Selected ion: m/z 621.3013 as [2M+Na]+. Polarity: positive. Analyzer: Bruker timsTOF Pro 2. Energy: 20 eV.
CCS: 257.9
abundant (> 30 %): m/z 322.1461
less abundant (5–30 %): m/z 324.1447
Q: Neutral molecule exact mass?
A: 299.1555
Q: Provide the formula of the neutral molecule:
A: C15H25NO3S
